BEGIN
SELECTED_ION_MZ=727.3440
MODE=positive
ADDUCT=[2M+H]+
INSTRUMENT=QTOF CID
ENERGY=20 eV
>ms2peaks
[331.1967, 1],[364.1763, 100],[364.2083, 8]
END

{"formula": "C20H21N5O2", "fragments": "364.1763 C20H22N5O2+"}
